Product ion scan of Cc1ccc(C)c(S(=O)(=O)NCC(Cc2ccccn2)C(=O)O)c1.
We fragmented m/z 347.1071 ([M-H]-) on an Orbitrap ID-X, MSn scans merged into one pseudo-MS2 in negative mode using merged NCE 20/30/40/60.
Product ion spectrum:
LARGE [>30%] at m/z 78.973 / 184.044.
MEDIUM [5-30%] at m/z 61.971 / 63.962 / 79.981 / 120.082 / 347.107.
SMALL [<5%] at m/z 77.966.
